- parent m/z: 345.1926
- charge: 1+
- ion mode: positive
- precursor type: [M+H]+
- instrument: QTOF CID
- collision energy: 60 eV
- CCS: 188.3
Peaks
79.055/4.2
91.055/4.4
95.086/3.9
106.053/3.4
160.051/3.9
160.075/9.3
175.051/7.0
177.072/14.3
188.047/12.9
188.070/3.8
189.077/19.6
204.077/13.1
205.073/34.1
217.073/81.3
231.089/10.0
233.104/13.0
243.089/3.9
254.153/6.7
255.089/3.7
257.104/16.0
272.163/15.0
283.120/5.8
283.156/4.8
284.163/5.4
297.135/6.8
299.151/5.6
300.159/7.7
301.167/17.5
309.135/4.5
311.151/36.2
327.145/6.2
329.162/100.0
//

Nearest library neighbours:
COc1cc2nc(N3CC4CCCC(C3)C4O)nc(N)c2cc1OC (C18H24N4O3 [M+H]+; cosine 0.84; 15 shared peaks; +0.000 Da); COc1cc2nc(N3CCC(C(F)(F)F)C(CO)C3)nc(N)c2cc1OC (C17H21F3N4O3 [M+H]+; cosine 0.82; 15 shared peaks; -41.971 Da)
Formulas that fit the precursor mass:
C18H24N4O3 (+1.4 ppm), C15H30F2O4S (+5.9 ppm), C11H29FN6OS2 (+7.2 ppm); 44 CHNOPSFCl formulas within 10 ppm
Elemental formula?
C18H24N4O3
Which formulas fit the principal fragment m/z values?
329.162 C17H21N4O3+; 311.151 C17H19N4O2+; 301.167 C16H21N4O2+; 257.104 C13H13N4O2+; 217.073 C10H9N4O2+; 205.073 C9H9N4O2+; 204.077 C10H10N3O2+; 189.077 C9H9N4O+
The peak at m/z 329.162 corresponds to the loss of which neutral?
CH4
Proposed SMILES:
c1(OC)cc2c(N)nc(N3CC4CCCC4(CO)C3)nc2cc1OC
